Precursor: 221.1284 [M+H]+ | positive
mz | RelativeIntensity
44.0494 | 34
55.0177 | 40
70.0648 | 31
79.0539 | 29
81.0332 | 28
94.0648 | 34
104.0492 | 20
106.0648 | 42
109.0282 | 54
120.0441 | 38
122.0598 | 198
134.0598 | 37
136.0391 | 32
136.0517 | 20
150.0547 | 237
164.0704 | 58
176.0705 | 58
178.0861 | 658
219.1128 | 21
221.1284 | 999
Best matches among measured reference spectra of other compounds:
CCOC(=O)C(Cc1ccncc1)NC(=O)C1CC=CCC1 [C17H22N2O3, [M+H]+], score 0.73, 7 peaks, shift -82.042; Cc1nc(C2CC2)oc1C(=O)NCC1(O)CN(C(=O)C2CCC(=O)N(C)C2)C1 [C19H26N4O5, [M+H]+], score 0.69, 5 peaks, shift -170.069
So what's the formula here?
C12H16N2O2
Formula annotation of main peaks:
178.0861 C10H12NO2+; 176.0705 C10H10NO2+; 164.0704 C9H10NO2+; 150.0547 C8H8NO2+; 122.0598 C7H8NO+
What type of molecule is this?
Diazinanes / Piperazines
Molecular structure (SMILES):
c1cc2c(c(N3CCNCC3)c1)OCCO2
Name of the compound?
Eltoprazine
Which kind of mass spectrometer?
Orbitrap ID-X
Which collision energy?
merged NCE 20/45/60
